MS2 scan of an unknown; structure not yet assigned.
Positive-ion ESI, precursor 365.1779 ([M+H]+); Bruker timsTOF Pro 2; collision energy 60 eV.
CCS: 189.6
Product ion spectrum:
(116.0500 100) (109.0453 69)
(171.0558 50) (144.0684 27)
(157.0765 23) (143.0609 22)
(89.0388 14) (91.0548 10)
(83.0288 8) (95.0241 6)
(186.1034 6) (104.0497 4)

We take [M+H]+, so the intact neutral weighs 365.1779 - 1.0073 = 364.1706 Da.
Taking C21H21FN4O from the 66 candidates at 10 ppm (+1.9 ppm error, RDBE 13).
Proposed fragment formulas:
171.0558 C10H7N2O+, loss of C11H15FN2
157.0765 C10H9N2+, loss of C11H13FN2O
144.0684 C9H8N2+, loss of C12H14FN2O
116.0500 C8H6N+, loss of C13H16FN3O
109.0453 C7H6F+, loss of C14H16N4O; fluorobenzyl
The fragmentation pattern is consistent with c1(-n2cncc2C(=O)N2CCN(Cc3ccccc3F)CC2)ccccc1, formula C21H21FN4O.
